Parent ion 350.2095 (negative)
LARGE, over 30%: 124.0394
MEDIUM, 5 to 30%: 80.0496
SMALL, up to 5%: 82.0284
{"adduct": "[M-H]-", "formula": "C18H29N3O4", "precursor_ion": "C18H28N3O4-", "smiles": "Cc1cc(O)cc(=O)n1CCC(=O)NCC(C(C)C)N1CCOCC1", "instrument": "Bruker timsTOF Pro 2", "collision_energy": "40 eV", "ccs": "187.0"}
